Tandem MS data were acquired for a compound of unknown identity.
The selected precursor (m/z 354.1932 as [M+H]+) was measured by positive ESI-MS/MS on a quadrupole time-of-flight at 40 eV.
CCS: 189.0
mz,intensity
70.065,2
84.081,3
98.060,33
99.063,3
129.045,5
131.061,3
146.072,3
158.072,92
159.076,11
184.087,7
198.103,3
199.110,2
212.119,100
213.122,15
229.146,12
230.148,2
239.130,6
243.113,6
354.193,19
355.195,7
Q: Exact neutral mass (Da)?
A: 353.1852
Q: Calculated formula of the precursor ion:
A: C19H24N5O2+
Q: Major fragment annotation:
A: 229.146 C13H17N4+, 212.119 C13H14N3+, 184.087 C11H10N3+, 158.072 C9H8N3+, 98.060 C5H8NO+
Q: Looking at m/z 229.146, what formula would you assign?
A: C13H17N4+
Q: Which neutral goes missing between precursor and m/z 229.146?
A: C6H7NO2
Q: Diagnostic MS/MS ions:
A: 84.081 = tetrahydropyridinium (piperidine type); 70.065 = pyrrolinium (proline/pyrrolidine immonium)
Q: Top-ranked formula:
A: C19H23N5O2
Q: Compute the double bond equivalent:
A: 11
Q: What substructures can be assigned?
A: amide, lactam, aniline nitrogen, benzene ring, pyrrolidine
Q: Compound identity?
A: (6R)-6-[(2R)-2-{[(quinoxalin-2-yl)amino]methyl}pyrrolidine-1-carbonyl]piperidin-2-one
Q: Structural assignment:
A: O=C1CCCC(C(=O)N2CCCC2CNc2cnc3ccccc3n2)N1
